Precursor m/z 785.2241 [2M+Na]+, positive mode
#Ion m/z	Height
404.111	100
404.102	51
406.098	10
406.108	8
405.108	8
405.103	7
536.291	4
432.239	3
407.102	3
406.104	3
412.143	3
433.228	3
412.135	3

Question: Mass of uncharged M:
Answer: 381.1181
Question: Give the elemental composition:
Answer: C17H23N3O3S2
Question: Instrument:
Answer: Bruker timsTOF Pro 2
Question: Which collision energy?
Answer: 20 eV
Question: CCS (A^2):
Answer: 279.2
